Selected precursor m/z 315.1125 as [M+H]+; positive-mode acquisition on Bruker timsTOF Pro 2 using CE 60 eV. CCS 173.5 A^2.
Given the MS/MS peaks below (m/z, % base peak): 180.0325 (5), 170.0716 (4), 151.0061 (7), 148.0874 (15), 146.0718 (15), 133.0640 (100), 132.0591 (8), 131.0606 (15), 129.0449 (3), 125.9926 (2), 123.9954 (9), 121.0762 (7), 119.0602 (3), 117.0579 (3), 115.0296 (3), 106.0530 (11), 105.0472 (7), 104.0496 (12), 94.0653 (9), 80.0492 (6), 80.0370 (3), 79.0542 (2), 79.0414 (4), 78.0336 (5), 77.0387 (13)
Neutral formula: C15H15ClN6. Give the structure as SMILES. Cc1nc(N2CCCC2c2ccc(N)nn2)c(Cl)cc1C#N.
